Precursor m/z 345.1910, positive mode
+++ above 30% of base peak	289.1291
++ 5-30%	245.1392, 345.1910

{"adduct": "[M+H]+", "candidate_formulas": "C12H25N8O2P (-0.2 ppm), C13H25ClN8O (-0.8 ppm), C18H24N4O3 (-3.2 ppm), C18H29FO3S (+4.6 ppm); 23 CHNOPSFCl formulas within 5 ppm", "formula": "C18H24N4O3", "neutral_losses": "C4H8 (butene) to 289.1291, C5H8O2 (a Boc group, as isobutene + CO2) to 245.1392", "groups": "amide, carbamate, benzene ring, pyrrolidine, imidazole", "smiles": "CC(C)(C)OC(=O)NCC(=O)N1CCC(n2cnc3ccccc32)C1", "instrument": "Orbitrap ID-X", "collision_energy": "NCE 15%"}
